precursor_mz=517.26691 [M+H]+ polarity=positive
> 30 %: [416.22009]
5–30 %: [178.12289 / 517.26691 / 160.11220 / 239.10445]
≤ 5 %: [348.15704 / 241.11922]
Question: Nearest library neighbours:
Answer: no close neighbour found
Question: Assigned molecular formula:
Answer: C29H35F3N2O3
Question: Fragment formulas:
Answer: 416.22009 C25H29F3NO+, 348.15704 C20H21F3NO+, 239.10445 C14H14F3+, 178.12289 C11H16NO+, 160.11220 C11H14N+
Question: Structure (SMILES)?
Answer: CCc1cc(C(C)=NOCc2ccc(C3CCCCC3)c(C(F)(F)F)c2)ccc1CN1CC(C(=O)O)C1
Question: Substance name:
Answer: Siponimod
Question: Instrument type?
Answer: Orbitrap ID-X
Question: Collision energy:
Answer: NCE 20
